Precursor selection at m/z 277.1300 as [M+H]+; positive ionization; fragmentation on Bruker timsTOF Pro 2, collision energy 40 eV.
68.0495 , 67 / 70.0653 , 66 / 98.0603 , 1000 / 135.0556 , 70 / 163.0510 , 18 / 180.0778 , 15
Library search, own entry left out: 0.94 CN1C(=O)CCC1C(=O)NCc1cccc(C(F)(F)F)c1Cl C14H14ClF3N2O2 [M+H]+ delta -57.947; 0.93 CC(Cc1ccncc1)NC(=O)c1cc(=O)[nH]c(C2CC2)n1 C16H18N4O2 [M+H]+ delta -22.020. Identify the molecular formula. C13H16N4O3. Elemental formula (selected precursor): C13H17N4O3+. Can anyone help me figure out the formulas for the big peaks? 135.0556 C7H7N2O+; 98.0603 C5H8NO+; 70.0653 C4H8N+; 68.0495 C4H6N+. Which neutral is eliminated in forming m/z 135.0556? C6H10N2O2. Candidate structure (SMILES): CN1CC(NC(=O)c2cc(=O)[nH]c(C3CC3)n2)CC1=O.
